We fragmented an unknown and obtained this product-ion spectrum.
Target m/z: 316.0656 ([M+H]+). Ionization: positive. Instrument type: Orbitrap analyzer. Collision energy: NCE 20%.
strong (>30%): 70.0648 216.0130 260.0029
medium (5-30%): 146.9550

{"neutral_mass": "315.0582", "precursor_ion": "C12H19BrN3O2+", "neutral_losses": "C4H8 (butene) to 260.0029, C5H8O2 (a Boc group, as isobutene + CO2) to 216.0130", "diagnostic_ions": "70.0648 = pyrrolinium (proline/pyrrolidine immonium)", "formula": "C12H18BrN3O2", "smiles": "CC(C)(C)OC(=O)N1CCCC1c1ncc(Br)[nH]1"}
